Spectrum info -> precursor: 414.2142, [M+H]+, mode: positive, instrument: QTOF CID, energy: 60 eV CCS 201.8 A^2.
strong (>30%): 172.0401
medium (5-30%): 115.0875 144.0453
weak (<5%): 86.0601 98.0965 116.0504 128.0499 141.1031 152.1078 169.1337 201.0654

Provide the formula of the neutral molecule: C21H27N5O4. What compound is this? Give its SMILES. NC(=O)C1CCCN(CCCNC(=O)CNC(=O)c2cnc3ccccc3c2O)C1. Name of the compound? 1-(3-{2-[(4-hydroxyquinolin-3-yl)formamido]acetamido}propyl)piperidine-3-carboxamide.
